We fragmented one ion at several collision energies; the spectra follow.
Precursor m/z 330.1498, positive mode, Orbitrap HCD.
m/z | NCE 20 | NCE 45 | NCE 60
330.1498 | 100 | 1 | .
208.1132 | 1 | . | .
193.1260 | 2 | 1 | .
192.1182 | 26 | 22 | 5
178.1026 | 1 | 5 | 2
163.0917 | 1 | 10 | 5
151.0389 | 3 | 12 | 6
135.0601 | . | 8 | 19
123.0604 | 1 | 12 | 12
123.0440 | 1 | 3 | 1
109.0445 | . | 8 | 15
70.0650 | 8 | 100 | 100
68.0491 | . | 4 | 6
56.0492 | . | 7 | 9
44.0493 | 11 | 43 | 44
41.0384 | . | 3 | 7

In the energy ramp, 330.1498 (C19H21FNO3+) starts as the base peak and 70.0650 (C4H8N+) ends as it.
Adduct: [M+H]+
Fragments: 192.1182 C12H15FN+; 151.0389 C8H7O3+; 135.0601 C9H8F+; 123.0604 C8H8F+; 109.0445 C7H6F+; 70.0650 C4H8N+; 44.0493 C2H6N+
Formula: C19H20FNO3
Class: Organoheterocyclic compounds > Piperidines > Phenylpiperidines
Smiles: Fc1ccc(C2CCNCC2COc2ccc3c(c2)OCO3)cc1
Name: paroxetine
